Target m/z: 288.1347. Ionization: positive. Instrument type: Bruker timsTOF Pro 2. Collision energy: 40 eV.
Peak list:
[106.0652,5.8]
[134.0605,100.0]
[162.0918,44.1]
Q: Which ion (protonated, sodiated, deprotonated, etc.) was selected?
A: [M+H]+
Q: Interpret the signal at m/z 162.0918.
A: C10H12NO+
Q: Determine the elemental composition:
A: C15H17N3O3
Q: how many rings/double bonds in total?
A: 9
Q: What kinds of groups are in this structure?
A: amide, pyridine
Q: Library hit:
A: 5-methyl-N-[(2R,3S)-2-(pyridin-4-yl)oxan-3-yl]-1,2-oxazole-3-carboxamide
Q: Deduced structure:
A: Cc1cc(C(=O)NC2CCCOC2c2ccncc2)no1
